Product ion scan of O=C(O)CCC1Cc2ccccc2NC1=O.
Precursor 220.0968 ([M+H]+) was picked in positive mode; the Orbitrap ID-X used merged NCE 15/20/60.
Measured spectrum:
peakList = [(132.0441, 0.06, "C8H6NO+"), (146.0597, 0.03, "C9H8NO+"), (158.0599, 0.03, "C10H8NO+"), (174.0912, 0.56, "C11H12NO+"), (202.0861, 1.00, "C12H12NO2+"), (220.0968, 0.03, "C12H14NO3+")]
